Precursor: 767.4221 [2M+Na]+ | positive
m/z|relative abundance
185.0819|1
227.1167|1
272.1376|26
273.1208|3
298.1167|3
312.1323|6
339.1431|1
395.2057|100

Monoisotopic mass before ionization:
372.2161
So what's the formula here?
C20H28N4O3
Identify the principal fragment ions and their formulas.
395.2057 C20H28N4NaO3+, 272.1376 C13H19N3NaO2+
Total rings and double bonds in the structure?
9
In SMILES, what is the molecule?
CCc1ccccc1NC(=O)CN(C)CC(=O)Nc1cc(C(C)(C)C)no1
Instrument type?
Bruker timsTOF Pro 2
CE:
stepped 20/40/60 eV
CCS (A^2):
273.6
